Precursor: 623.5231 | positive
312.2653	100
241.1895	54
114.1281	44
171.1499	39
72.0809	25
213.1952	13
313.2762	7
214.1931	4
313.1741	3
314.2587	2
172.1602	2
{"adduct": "[2M+H]+", "formula": "C17H33N3O2", "smiles": "CNC(CC(C)(C)C)C(=O)NC(C(=O)N1CCCC1)C(C)C", "instrument": "Bruker timsTOF Pro 2", "collision_energy": "40 eV", "ccs": "250.6"}
